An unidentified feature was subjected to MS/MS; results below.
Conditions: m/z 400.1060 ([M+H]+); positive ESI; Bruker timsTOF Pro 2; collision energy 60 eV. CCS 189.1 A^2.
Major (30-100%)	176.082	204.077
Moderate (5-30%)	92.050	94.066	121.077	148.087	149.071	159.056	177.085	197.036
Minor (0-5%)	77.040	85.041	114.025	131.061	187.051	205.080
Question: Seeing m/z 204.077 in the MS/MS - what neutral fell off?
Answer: C6H7F3N2S
Question: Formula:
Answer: C16H16F3N5O2S
Question: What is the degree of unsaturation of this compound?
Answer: 10
Question: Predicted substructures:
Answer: amide; pyrazole; thiazole; pyrimidine; trifluoromethyl
Question: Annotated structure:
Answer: Cc1csc(N(CC(F)(F)F)C(=O)Cc2c(C)nc3cc(=O)[nH]n3c2C)n1
